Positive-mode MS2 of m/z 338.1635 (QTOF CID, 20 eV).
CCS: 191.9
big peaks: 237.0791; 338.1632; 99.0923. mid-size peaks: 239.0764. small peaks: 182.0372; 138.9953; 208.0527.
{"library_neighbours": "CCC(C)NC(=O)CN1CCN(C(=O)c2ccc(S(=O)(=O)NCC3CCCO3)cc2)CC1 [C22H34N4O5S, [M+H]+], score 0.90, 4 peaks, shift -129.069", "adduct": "[M+H]+", "neutral_mass": "337.1557", "formula": "C17H24ClN3O2", "precursor_ion": "C17H25ClN3O2+", "fragments": "237.0791 C12H14ClN2O+; 182.0372 C9H9ClNO+; 138.9953 C7H4ClO+; 99.0923 C5H11N2+", "smiles": "C1CN(CC(=O)NC(C)CC)CCN1C(=O)c1cccc(Cl)c1", "name": "N-(butan-2-yl)-2-[4-(3-chlorobenzoyl)piperazin-1-yl]acetamide"}
